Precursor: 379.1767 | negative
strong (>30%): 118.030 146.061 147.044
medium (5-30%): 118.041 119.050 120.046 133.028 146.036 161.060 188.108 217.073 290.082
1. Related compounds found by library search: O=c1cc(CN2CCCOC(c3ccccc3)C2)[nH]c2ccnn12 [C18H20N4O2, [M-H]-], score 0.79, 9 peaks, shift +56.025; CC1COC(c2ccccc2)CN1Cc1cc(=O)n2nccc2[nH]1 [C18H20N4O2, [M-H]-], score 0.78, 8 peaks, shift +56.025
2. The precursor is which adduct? [M-H]-
3. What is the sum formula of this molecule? C21H24N4O3
4. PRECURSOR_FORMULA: C21H23N4O3-
5. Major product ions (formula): 188.108 C12H14NO-; 161.060 C10H9O2-; 147.044 C9H7O2-; 146.061 C9H8NO-; 146.036 C7H4N3O-
6. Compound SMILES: COc1ccc(C2CCCCCN2C(=O)c2cnc3c(cnn3C)c2O)cc1
7. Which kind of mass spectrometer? Bruker timsTOF Pro 2
8. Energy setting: 60 eV
9. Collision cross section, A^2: 196.2
